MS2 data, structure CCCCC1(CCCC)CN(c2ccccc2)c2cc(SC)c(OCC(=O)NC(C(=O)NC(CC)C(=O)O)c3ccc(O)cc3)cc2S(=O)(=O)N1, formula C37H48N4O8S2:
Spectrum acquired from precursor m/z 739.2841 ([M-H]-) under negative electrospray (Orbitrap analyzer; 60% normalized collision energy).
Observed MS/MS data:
| mz | Relative intensity | Ion |
| ----- | ----- | ----- |
| 77.0391 | 0.03 | C6H5- |
| 95.0497 | 0.14 | C6H7O- |
| 105.0340 | 0.05 | C7H5O- |
| 118.0293 | 0.03 | C7H4NO- |
| 123.0447 | 1.00 |  |
| 133.0290 | 0.54 | C8H5O2- |
| 147.0321 | 0.05 |  |
| 162.0919 | 0.04 | C10H12NO- |
| 189.0789 | 0.02 |  |
| 190.0869 | 0.16 | C11H12NO2- |
